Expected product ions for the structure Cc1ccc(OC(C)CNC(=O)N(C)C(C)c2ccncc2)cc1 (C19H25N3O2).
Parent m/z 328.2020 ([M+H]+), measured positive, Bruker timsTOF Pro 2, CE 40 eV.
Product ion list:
80.0498 -> I=197 C5H6N+
94.0659 -> I=73 C6H8N+
106.0660 -> I=338 C7H8N+
108.0792 -> I=20
115.0876 -> I=39 C5H11N2O+
121.0771 -> I=61 C7H9N2+
122.0839 -> I=36 C7H10N2+
135.0927 -> I=999 C8H11N2+
137.1066 -> I=22 C8H13N2+
148.0644 -> I=22 C8H8N2O+
205.1220 -> I=25
220.1445 -> I=21 C12H18N3O+
CCS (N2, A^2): 176.6
